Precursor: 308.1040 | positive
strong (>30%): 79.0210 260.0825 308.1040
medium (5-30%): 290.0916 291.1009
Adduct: [M+H]+
Neutral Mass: 307.0957
Formula: C17H13N3O3
Precursor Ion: C17H14N3O3+
Fragments: 291.1009 C17H13N3O2+; 260.0825 C16H10N3O+
Groups: methoxy; benzene ring; indole
Smiles: COc1ccc2[nH]c(O)c(-c3[nH]c4ccccc4c3N=O)c2c1
Instrument: Orbitrap ID-X
Collision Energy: 20% (normalized)
